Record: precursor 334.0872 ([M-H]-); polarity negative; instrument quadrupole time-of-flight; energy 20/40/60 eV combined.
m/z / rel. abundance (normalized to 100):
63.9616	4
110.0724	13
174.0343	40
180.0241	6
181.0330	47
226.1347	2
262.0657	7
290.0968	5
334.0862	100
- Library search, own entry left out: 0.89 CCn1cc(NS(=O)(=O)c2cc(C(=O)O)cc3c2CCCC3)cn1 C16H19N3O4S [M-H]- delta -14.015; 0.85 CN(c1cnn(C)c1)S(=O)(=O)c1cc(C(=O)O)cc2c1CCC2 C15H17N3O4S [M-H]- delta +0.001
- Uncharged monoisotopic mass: 335.0940
- Formulas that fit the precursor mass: C15H17N3O4S (+1.5 ppm), C13H19FNO6P (+3.2 ppm), C15H17F4NOS (-6.6 ppm); 75 CHNOPSFCl formulas within 10 ppm
- Identify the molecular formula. C15H17N3O4S
- Calc. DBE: 9
- Structure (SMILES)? CCn1cc(NS(=O)(=O)c2cc(C(=O)O)cc3c2CCC3)cn1
